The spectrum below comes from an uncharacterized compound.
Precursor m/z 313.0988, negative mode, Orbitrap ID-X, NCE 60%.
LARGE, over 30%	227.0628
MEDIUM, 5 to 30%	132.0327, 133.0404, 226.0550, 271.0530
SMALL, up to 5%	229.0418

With [M-H]- as the ion type, we get M = 313.0988 + 1.0073 = 314.1061.
Considering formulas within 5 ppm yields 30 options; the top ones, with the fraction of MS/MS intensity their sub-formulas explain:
C12H16ClFN6O +0.8 ppm, 92%
C11H16FN6O2P +1.4 ppm, 92%
C17H15FN2O3 -1.9 ppm, 100%
C10H12F2N8O2 +3.0 ppm, 92%
C12H18N4O4S +3.8 ppm, 92%
Peak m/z 271.0530 is consistent with C14H8FN2O3-, a subformula of C17H15FN2O3 but not of C10H12F2N8O2.
Fragment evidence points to C17H15FN2O3; deviation -1.9 ppm, 11 rings plus double bonds.
Can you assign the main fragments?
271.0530 C14H8FN2O3-, loss of propene (C3H6)
227.0628 C13H8FN2O-, loss of C4H6O2
226.0550 C13H7FN2O-, loss of C4H7O2
133.0404 C7H5N2O-, loss of C10H9FO2
132.0327 C7H4N2O-, loss of C10H10FO2
Which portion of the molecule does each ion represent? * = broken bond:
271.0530 *OC(=O)c1ccc2c(c1)[nH]c(=O)n2-c1ccc(F)cc1
227.0628 *c1ccc2c(c1)[nH]c(=O)n2-c1ccc(F)cc1
226.0550 *c1ccc2c(c1)[nH]c(=O)n2-c1ccc(F)cc1
133.0404 *c1ccc2c(c1)[nH]c(=O)n2*
Output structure O=c1[nH]c2cc(C(=O)OC(C)C)ccc2n1-c1ccc(F)cc1, formula C17H15FN2O3.
